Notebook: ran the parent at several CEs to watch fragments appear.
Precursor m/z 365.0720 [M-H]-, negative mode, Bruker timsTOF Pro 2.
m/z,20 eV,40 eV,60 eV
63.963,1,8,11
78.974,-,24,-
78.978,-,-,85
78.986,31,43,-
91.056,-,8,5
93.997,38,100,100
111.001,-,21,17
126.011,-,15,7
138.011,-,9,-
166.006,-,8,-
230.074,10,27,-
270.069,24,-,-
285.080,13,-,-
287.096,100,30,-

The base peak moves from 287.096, C16H16ClN2O-, at the lowest energy to 93.997, CH4NO2S-, at the highest.
Formula	C17H19ClN2O3S
Smiles	Cc1ccc(CNC(=O)CN(c2ccc(Cl)cc2)S(C)(=O)=O)cc1
